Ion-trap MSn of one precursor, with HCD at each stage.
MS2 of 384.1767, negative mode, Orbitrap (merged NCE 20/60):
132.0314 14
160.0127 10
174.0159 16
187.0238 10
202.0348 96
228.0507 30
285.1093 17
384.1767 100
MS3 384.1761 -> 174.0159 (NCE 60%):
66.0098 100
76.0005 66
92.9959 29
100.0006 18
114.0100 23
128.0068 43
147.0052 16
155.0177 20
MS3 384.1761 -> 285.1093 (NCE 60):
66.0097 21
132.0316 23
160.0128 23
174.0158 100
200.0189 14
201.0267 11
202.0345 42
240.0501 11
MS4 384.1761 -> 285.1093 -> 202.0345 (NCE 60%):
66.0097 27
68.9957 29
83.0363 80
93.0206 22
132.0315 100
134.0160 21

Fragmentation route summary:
C16H21F3N7O- -(C5H9NO)-> C11H12F3N6- -(C5H9N)-> C6H3F3N5-
- What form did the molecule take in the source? [M-H]-
- Determine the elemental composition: C16H22F3N7O
- Structure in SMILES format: CCCNC(=O)CN1CCC(Nc2cc(C(F)(F)F)nc3ncnn23)CC1
